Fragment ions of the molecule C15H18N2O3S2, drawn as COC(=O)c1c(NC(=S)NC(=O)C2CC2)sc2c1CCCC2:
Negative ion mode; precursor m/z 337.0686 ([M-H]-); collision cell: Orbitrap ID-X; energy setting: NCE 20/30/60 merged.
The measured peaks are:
Dominant (>30%): m/z 84.0449 178.0323 210.0584
Intermediate (5-30%): m/z 41.9980 150.0011 337.0657
Minor (<5%): m/z 57.9751 109.0398 150.0376 235.0541
